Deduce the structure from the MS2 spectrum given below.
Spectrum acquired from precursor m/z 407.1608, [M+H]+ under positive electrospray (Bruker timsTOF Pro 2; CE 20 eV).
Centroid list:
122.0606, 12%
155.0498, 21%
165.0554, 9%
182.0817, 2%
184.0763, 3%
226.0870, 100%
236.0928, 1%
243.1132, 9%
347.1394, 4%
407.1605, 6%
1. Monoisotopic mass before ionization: 406.1529
2. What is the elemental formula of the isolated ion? C23H23N2O5+
3. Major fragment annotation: 347.1394 C21H19N2O3+, 243.1132 C14H15N2O2+, 226.0870 C14H12NO2+, 165.0554 C9H9O3+, 155.0498 C11H7O+, 122.0606 C7H8NO+
4. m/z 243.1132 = C14H15N2O2+
5. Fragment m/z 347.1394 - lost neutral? C2H4O2
6. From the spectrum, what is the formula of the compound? C23H22N2O5
7. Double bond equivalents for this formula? 14
8. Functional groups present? ester; amide; phenol; methoxy; benzene ring
9. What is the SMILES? COC(=O)C(NC(=O)CCNC(=O)c1ccc2ccccc2c1)c1ccc(O)cc1
10. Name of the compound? methyl 2-(4-hydroxyphenyl)-2-{3-[(naphthalen-2-yl)formamido]propanamido}acetate
